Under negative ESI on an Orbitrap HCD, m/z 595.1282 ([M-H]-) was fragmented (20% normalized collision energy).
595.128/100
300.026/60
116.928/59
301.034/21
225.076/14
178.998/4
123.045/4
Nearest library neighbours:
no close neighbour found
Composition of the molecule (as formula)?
C26H28O16
Class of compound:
Flavonoid glycosides
Structure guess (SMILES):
O=c1c(OC2OC(CO)C(O)C(O)C2OC2OCC(O)(CO)C2O)c(-c2ccc(O)c(O)c2)oc2cc(O)cc(O)c12
